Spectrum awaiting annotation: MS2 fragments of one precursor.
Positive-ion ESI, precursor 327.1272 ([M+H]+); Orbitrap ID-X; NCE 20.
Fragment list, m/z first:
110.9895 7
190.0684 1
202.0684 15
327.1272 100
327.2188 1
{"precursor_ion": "C17H19N4OS+", "fragments": "110.9895 C5H3OS+", "formula": "C17H18N4OS", "smiles": "CCn1c(C2CCN(C(=O)c3ccsc3)C2)nc2cccnc21", "name": "3-{3-ETHYL-3H-IMIDAZO[4,5-B]PYRIDIN-2-YL}-1-(THIOPHENE-3-CARBONYL)PYRROLIDINE"}
